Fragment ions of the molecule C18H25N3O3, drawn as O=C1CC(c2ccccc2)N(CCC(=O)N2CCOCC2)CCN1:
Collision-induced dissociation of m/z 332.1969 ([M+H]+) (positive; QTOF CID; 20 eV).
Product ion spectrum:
99.056	5	C4H7N2O+
131.050	6	C9H7O+
141.067	26	C6H9N2O2+
174.092	30	C11H12NO+
203.118	45	C12H15N2O+
228.135	12	C10H18N3O3+
314.187	8	C18H24N3O2+
315.171	5	C18H23N2O3+
332.197	100	C18H26N3O3+
Collision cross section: 180.9
